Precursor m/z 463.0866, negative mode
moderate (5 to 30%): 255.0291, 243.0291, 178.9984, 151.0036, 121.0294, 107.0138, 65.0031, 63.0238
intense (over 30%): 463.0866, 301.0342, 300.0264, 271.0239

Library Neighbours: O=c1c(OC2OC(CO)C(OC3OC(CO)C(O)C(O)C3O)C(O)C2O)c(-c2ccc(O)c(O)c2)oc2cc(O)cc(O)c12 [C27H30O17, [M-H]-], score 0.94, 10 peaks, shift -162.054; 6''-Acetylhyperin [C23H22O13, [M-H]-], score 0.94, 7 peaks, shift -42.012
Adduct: [M-H]-
Neutral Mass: 464.0955
Candidate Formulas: C18H20N6O5S2 (+0.5 ppm), C25H20O7S (+1.9 ppm), C17H24F4O6S2 (-2.5 ppm), C19H22ClN6O2PS (-2.7 ppm), C21H20O12 (-3.4 ppm); 203 CHNOPSFCl formulas within 5 ppm
Formula: C21H20O12
Fragments: 301.0342 C15H9O7-, 300.0264 C15H8O7-, 271.0239 C14H7O6-
Neutral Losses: C6H10O5 (an anhydrohexose) to 301.0342
Class: Phenylpropanoids and polyketides > Flavonoids > Flavonoid glycosides
Np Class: Shikimates and Phenylpropanoids > Flavonoids > Flavonols
Groups: phenol, alcohol, glycoside, benzene ring
Smiles: O=c1c(OC2OC(CO)C(O)C(O)C2O)c(-c2ccc(O)c(O)c2)oc2cc(O)cc(O)c12
Instrument: Orbitrap ID-X, MSn scans merged into one pseudo-MS2
Collision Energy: merged NCE 20/30/40/60
